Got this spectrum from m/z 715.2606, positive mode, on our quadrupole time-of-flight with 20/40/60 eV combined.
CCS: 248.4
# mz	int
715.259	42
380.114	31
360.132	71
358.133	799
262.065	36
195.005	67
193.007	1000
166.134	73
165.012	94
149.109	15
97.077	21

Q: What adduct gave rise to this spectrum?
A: [2M+H]+
Q: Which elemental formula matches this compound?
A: C17H19N5O2S
Q: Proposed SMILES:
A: Cc1n[nH]c(C)c1C1CCCN1C(=O)Cn1cnc2sccc2c1=O
Q: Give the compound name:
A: 3-{2-[2-(3,5-dimethyl-1H-pyrazol-4-yl)pyrrolidin-1-yl]-2-oxoethyl}-3H,4H-thieno[2,3-d]pyrimidin-4-one
